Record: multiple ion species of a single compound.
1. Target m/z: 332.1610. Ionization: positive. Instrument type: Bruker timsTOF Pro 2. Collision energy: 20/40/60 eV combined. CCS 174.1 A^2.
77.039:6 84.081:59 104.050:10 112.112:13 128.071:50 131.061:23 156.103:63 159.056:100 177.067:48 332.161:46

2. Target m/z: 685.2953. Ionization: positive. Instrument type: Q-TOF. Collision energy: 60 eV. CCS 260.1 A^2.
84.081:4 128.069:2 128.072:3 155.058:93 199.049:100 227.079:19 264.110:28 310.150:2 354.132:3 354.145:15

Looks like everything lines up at 331.1537 from 332.1610 as [M+H]+, 331.1530 from 685.2953 as [2M+Na]+ neutral.
{"formula": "C17H21N3O4", "fragments": "from the [2M+Na]+ precursor, 264.110 C14H15N3NaO+, 227.079 C11H12N2NaO2+, 199.049 C9H8N2NaO2+, 155.058 C8H8N2Na+, 84.081 C5H10N+", "smiles": "CCOC(=O)N1CCC(OC(=O)c2cn3ccc(C)cc3n2)CC1"}
